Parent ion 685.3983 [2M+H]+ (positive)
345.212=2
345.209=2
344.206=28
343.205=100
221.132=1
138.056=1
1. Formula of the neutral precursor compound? C20H26N2O3
2. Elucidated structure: c1ccc(C)c(OC2CCN(C(=O)c3c(CC)noc3C)CC2)c1C
3. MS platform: Bruker timsTOF Pro 2
4. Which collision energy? 20 eV
5. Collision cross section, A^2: 280.0
